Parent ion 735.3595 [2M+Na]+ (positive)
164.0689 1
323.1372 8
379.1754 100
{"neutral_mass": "356.1848", "formula": "C19H24N4O3", "smiles": "Cc1ccc(C)c(C(=O)NC2CCCCN(Cc3nc(C)no3)C2=O)c1", "instrument": "Bruker timsTOF Pro 2", "collision_energy": "60 eV", "ccs": "254.9"}
